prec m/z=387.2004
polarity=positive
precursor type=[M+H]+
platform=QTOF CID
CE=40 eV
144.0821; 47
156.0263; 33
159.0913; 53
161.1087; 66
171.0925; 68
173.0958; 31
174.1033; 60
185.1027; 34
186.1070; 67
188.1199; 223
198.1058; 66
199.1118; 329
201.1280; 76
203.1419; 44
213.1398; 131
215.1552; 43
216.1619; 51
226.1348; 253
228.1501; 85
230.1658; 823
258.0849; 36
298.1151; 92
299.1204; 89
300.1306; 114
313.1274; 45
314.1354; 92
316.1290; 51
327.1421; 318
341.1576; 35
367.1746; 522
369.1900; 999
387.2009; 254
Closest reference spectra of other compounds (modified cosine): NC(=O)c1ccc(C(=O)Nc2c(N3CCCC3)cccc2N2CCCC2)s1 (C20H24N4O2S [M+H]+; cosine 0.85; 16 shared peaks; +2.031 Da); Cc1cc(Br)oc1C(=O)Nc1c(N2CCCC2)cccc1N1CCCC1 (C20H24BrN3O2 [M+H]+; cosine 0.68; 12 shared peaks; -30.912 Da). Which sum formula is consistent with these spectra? C21H24F2N4O. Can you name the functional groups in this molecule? amide, aniline nitrogen, benzene ring, pyridine, pyrrolidine. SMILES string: O=C(Nc1c(N2CCCC2)cccc1N1CCCC1)c1ccc(C(F)F)nc1.
